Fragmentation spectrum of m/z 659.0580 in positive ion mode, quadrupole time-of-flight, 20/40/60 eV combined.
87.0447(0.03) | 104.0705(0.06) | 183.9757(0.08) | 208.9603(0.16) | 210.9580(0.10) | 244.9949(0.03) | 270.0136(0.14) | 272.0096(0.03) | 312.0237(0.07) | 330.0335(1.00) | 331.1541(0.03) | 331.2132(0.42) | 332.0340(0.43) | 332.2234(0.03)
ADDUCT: [2M+H]+
FORMULA: C13H16BrNO4
PRECURSOR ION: C26H33Br2N2O8+
GROUPS: carboxylic acid, amide, methoxy, benzene ring, aryl bromide
SMILES: COCCC(=O)NC(CC(=O)O)c1cccc(Br)c1
NAME: 3-(3-bromophenyl)-3-(3-methoxypropanamido)propanoic acid
